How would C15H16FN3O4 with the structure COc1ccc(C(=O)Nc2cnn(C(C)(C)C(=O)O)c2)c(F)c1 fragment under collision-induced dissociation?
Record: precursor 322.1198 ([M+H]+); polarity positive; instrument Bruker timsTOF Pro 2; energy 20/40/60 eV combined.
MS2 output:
77.0387, 37 C6H5+; 95.0295, 75 C6H4F+; 110.0167, 72; 153.0352, 999 C8H6FO2+; 236.0834, 136 C11H11FN3O2+; 276.1148, 340 C14H15FN3O2+; 322.1204, 329 C15H17FN3O4+
Collision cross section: 177.4
